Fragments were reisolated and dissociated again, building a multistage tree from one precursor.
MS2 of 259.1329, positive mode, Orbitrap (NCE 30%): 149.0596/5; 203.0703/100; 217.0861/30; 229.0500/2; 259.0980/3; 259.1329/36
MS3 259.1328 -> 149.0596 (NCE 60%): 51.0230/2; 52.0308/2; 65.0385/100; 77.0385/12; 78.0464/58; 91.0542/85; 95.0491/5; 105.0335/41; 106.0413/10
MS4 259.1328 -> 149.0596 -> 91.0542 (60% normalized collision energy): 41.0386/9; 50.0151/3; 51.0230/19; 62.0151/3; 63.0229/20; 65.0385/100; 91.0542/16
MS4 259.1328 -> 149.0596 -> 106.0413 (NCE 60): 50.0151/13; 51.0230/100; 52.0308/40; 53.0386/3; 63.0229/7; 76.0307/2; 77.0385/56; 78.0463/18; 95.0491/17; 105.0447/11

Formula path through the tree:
C16H19O3+ -(C7H10O)-> C9H9O2+ -(C2H2O2)-> C7H7+
C16H19O3+ -(C7H10O)-> C9H9O2+ -(C2H3O)-> C7H6O+
1. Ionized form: [M+H]+
2. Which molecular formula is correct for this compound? C16H18O3
3. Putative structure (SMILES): C=CC(C)(C)c1c(OC)oc2cccc(C)c2c1=O
4. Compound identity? 2-Methoxy-5-methyl-3-(2-methylbut-3-en-2-yl)chromen-4-one
